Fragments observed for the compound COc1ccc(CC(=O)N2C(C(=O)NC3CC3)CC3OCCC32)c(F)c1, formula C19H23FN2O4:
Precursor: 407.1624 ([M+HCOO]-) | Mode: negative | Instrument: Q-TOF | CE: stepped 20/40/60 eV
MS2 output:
30-100% | 195.1140, 361.1571
5-30% | 150.0120, 165.0355, 165.1033, 258.1142
0-5% | 124.0326, 221.0918, 243.0901, 341.1517
Ion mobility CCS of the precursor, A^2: 194.9
